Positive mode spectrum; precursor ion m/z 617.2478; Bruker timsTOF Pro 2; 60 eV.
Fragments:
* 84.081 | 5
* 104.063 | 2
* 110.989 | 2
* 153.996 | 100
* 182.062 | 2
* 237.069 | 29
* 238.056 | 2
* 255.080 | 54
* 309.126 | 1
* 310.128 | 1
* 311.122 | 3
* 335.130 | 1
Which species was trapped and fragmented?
[2M+H]+
Candidate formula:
C15H20N2O3S
Canonical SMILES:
NC(=O)c1ccc(C(=O)N2CCCC(OCC3CC3)C2)s1
